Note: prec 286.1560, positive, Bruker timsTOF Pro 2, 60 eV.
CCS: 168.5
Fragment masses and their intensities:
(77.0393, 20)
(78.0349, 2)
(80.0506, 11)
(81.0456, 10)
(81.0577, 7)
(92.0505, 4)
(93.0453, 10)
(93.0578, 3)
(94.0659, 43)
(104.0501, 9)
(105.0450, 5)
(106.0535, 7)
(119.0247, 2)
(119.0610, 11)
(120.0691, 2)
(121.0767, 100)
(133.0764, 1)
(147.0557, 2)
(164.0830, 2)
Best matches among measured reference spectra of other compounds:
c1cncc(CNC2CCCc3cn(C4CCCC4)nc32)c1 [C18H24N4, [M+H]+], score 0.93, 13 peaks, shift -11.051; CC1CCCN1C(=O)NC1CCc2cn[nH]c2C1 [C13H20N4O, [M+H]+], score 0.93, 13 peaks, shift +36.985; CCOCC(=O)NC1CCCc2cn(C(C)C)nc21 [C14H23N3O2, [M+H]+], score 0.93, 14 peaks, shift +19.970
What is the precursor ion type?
[M+H]+
What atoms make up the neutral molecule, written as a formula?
C16H19N3O2
Q: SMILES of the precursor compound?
O=C(NCCOc1ccccc1)C1CCCc2[nH]ncc21
